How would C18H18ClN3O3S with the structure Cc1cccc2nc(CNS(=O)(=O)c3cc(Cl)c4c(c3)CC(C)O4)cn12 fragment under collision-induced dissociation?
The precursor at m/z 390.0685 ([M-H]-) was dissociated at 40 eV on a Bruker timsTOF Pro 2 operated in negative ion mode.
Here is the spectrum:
+++ [30-100%]: 167.027 / 230.989 / 246.000 / 338.060 / 390.069 | ++ [5-30%]: 64.970 / 131.050 / 131.059 / 131.064 / 210.022 / 274.097 | + [0-5%]: 63.963 / 160.090 / 206.038 / 274.102 / 354.094
